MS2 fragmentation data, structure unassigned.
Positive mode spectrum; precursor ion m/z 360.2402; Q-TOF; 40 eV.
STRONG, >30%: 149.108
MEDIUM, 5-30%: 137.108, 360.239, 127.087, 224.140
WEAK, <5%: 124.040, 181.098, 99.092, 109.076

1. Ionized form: [M+H]+
2. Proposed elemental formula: C19H29N5O2
3. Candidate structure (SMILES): Cc1nc2n(c1CN1CCN(C(=O)C3CC(=O)N(C)C3)CC1)CCCC2
